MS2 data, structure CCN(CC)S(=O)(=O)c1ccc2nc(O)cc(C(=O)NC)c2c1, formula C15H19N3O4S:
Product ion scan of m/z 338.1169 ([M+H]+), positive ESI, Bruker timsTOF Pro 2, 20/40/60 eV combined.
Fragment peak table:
338.118: 1000; 202.074: 748; 187.050: 123; 219.078: 122; 126.035: 74; 161.048: 63; 145.052: 60; 128.051: 50
